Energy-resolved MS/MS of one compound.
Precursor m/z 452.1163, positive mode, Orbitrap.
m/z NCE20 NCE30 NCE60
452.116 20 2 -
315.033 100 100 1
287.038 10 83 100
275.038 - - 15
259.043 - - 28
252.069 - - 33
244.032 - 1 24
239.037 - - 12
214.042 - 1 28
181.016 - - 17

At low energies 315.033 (C16H9ClFN2O2+) dominates the spectrum; 287.038 (C15H9ClFN2O+) does so at high energies.
{"adduct": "[M+H]+", "formula": "C24H19ClFN3O3", "smiles": "CCOc1ccccc1NC(=O)Cn1c(=O)nc(-c2ccccc2F)c2cc(Cl)ccc21"}
